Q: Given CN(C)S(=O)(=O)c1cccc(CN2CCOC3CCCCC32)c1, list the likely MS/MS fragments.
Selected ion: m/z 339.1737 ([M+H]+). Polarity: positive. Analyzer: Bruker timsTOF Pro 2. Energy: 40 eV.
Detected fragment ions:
strong (>30%): 91.0548 [C7H7+] 155.0169 [C7H7O2S+]
medium (5-30%): 140.1076 [C8H14NO+] 150.0919 [C9H12NO+] 198.0592 [C9H12NO2S+] 241.1000 [C11H17N2O2S+] 339.1737 [C17H27N2O3S+]
weak (<5%): 81.0702 [C6H9+] 98.0609 [C5H8NO+] 110.0973 [C7H12N+] 127.0223 [C6H7OS+] 157.0124
